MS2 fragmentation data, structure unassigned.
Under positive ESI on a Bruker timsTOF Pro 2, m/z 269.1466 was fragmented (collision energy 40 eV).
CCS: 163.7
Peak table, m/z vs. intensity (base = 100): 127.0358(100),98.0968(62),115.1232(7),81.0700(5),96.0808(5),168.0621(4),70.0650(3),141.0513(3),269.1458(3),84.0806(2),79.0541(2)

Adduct [M+H]+ -> M = 269.1466 - 1.0073 = 268.1393 Da
Only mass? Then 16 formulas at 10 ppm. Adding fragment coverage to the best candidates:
C9H24N4OS2 +0.6 ppm, 94%
C9H16N8O2 -1.1 ppm, 45%
C14H18F2N2O +2.3 ppm, 100%
C7H15F3N8 +8.0 ppm, 48%
C9H21FN4O2S +8.9 ppm, 46%
Most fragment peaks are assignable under C14H18F2N2O, so it is kept (+2.3 ppm, RDBE 6).
Main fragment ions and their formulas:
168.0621 C9H8F2N+, loss of C5H11NO
127.0358 C7H5F2+, loss of C7H14N2O
115.1232 C6H15N2+, loss of C8H4F2O
98.0968 C6H12N+, loss of C8H7F2NO
96.0808 C6H10N+, loss of C8H9F2NO
81.0700 C6H9+, loss of C8H10F2N2O
70.0650 C4H8N+, loss of C10H11F2NO
This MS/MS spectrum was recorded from O=C(Cc1ccc(F)c(F)c1)NCC1CCCNC1, which has the formula C14H18F2N2O.
